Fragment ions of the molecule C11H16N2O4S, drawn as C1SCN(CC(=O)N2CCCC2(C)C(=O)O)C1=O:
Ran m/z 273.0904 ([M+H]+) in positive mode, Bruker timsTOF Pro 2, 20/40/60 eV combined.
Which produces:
# S [above 30% of base peak]
84.081 [C5H10N+], 88.022 [C3H6NS+], 116.017 [C4H6NOS+], 144.012 [C5H6NO2S+]
# M [5-30%]
130.087 [C6H12NO2+], 227.086 [C10H15N2O2S+], 255.081 [C11H15N2O3S+]
# W [below 5%]
96.081 [C6H10N+]
